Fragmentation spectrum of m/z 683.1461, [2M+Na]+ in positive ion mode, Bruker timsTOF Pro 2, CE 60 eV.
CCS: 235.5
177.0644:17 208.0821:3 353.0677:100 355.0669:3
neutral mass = 330.0783
formula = C14H16ClFN2O4
rdbe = 7
smiles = COC1CC(C(N)=O)N(C(=O)COc2ccc(F)c(Cl)c2)C1
